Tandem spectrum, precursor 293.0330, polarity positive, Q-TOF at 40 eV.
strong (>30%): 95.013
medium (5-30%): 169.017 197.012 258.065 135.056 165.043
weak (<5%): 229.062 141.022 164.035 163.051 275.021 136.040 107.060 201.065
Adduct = [M+H]+
Precursor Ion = C13H10ClN2O4+
Fragments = 258.065 C13H10N2O4+; 229.062 C12H9N2O3+; 197.012 C8H6ClN2O2+; 169.017 C7H6ClN2O+; 135.056 C7H7N2O+; 95.013 C5H3O2+
Formula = C13H9ClN2O4
Rdbe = 10
Groups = amide; lactam; benzene ring; furan; aryl chloride
Smiles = O=C1COc2cc(NC(=O)c3ccco3)c(Cl)cc2N1
